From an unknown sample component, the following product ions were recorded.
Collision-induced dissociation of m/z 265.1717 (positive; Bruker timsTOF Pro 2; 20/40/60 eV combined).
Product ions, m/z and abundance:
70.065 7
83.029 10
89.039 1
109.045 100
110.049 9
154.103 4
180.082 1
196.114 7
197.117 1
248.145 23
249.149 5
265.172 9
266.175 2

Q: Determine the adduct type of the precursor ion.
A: [M+H]+
Q: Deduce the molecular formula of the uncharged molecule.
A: C15H21FN2O
Q: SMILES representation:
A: CCN(Cc1cccc(F)c1)C(=O)CC1(N)CCC1
